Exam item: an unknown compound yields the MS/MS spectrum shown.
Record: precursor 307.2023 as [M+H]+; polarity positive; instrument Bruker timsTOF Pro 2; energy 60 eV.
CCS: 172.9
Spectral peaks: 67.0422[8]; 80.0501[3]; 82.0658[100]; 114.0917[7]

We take [M+H]+, so the intact neutral weighs 307.2023 - 1.0073 = 306.1950 Da.
Elemental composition C17H26N2O3 (+2.2 ppm, RDBE 6), picked from 14 formulas within 10 ppm.
Observed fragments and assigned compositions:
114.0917 C6H12NO+, loss of C11H15NO2
82.0658 C5H8N+, loss of C12H19NO3
80.0501 C5H6N+, loss of C12H21NO3
67.0422 C4H5N+, loss of C13H22NO3
Pieces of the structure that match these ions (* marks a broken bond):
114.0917 *C1CC(OC)CN1C
82.0658 *C1CC(*)N(C)C1
80.0501 *C1CC(*)N(C)C1
The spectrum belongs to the C17H26N2O3 compound COc1ccc(C)cc1CCNC(=O)C1CC(OC)CN1C.
Note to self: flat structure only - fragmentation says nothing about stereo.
